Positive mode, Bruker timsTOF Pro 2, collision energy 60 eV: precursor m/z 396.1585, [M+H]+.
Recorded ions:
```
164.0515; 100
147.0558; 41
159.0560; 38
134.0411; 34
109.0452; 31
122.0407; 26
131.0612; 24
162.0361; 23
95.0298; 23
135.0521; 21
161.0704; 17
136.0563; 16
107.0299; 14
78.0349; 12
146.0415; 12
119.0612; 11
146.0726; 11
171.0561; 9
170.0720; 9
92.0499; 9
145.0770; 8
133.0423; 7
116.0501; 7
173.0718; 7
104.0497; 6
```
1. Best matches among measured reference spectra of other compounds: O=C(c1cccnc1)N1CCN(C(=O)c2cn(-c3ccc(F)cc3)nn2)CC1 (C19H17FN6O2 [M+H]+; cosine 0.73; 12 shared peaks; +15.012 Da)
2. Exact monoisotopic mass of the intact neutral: 395.1506
3. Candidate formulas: C19H18FN7O2 (+1.6 ppm), C19H26FN3OS2 (+2.8 ppm), C15H27Cl2N5O3 (+5.4 ppm), C14H21N9O3S (+6.1 ppm), C13H23ClFN7O4 (+7.1 ppm); 117 CHNOPSFCl formulas within 10 ppm
4. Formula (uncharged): C19H18FN7O2
5. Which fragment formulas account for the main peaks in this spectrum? 161.0704 C9H9N2O+; 147.0558 C8H7N2O+; 109.0452 C7H6F+; 104.0497 C7H6N+; 95.0298 C6H4F+
6. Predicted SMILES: NC(=O)c1cccnc1N1CCN(C(=O)c2cn(-c3ccc(F)cc3)nn2)CC1
7. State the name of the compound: 2-{4-[1-(4-fluorophenyl)-1H-1,2,3-triazole-4-carbonyl]piperazin-1-yl}pyridine-3-carboxamide
